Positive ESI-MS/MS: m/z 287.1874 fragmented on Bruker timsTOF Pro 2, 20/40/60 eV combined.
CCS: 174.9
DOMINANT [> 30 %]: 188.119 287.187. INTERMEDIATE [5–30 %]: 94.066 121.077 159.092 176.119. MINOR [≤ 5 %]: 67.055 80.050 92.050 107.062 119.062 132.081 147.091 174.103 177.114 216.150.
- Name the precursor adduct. [M+H]+
- Proposed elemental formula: C16H22N4O
- Inferred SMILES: c1(C2CC2)nc2c(c(N3CC(C(=O)NCC)C3)n1)CCC2
